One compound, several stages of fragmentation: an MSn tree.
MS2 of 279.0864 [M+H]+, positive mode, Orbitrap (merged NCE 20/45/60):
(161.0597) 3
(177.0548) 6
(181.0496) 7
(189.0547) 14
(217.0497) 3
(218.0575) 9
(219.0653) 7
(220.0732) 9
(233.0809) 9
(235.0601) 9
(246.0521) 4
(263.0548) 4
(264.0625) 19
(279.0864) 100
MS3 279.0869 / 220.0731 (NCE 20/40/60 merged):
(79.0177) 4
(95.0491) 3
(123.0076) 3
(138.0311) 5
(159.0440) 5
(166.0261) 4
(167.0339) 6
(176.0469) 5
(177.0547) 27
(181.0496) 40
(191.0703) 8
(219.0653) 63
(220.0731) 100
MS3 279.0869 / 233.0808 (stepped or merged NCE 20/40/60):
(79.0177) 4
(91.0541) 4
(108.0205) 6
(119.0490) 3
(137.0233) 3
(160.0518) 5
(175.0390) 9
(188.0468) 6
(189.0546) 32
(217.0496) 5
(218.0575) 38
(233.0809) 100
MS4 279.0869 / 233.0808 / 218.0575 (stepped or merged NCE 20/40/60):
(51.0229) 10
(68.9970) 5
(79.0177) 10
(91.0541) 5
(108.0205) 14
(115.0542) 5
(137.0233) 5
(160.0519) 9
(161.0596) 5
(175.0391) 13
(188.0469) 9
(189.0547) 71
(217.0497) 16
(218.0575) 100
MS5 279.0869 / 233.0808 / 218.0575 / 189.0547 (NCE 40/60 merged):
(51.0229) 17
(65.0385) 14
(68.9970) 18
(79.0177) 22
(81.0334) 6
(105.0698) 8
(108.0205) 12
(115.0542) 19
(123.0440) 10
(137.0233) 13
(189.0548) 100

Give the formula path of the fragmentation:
C14H15O6+, minus C2H3O2 gives C12H12O4+
C14H15O6+, minus CH2O2 gives C13H13O4+, minus CH3 gives C12H10O4+, minus CHO gives C11H9O3+
{"formula": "C14H14O6", "class": "1-benzopyrans", "smiles": "COc1cc(OC)c2c(=O)cc(CCC(=O)O)oc2c1", "name": "3-(5,7-dimethoxy-4-oxochromen-2-yl)propanoic acid"}
